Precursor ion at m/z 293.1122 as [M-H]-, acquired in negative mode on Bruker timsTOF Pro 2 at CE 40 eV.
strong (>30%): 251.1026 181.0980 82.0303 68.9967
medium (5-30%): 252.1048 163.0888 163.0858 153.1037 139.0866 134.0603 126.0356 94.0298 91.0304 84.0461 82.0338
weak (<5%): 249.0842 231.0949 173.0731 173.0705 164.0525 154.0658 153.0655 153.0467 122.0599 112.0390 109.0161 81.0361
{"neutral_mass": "294.1191", "precursor_ion": "C12H16F3N2O3-", "formula": "C12H17F3N2O3", "smiles": "C1CC1C(NC(=O)C1CC(O)CN1C(C)=O)C(F)(F)F", "name": "(2R,4S)-1-acetyl-N-(1-cyclopropyl-2,2,2-trifluoroethyl)-4-hydroxypyrrolidine-2-carboxamide"}
